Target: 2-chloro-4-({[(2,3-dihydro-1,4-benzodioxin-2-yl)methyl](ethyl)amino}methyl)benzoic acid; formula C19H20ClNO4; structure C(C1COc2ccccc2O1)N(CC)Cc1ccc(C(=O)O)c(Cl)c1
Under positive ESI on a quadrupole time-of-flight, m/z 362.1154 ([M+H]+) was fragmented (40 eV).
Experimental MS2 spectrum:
peak_list:
  84.0813: 5  # C5H10N+
  86.0968: 2  # C5H12N+
  141.0107: 67  # C7H6ClO+
  169.0058: 100  # C8H6ClO2+
  192.1024: 3  # C11H14NO2+
  344.1072: 2  # C19H19ClNO3+
  362.1164: 3  # C19H21ClNO4+
CCS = 175.9
